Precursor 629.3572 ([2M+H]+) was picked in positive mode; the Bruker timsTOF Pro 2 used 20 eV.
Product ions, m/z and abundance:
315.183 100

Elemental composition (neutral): C17H22N4O2. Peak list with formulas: 315.183 C17H23N4O2+.
